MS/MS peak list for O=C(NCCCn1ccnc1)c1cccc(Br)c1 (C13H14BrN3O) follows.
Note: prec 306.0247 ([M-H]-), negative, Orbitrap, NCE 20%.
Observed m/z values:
m/z 67.030; i 461; ion C3H3N2- / m/z 78.918; i 235; ion Br- / m/z 150.066; i 28 / m/z 306.025; i 999; ion C13H13BrN3O-
